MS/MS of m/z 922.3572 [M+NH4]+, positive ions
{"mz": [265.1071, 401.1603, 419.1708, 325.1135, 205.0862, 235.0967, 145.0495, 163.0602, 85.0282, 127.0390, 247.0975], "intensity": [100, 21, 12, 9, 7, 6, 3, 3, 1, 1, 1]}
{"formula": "C40H56O23", "class": "Lignans, neolignans and related compounds / Lignan glycosides", "groups": "alcohol; methoxy; glycoside; benzene ring", "smiles": "C1(O)C(Oc2c(OC)cc(C3OCC4C(c5cc(OC)c(OC6OC(CO)C(O)C(O)C6O)c(OC)c5)OCC34)cc2OC)OC(COC2OC(CO)C(O)C(O)C2O)C(O)C1O", "instrument": "Orbitrap ID-X", "collision_energy": "15% (normalized)"}
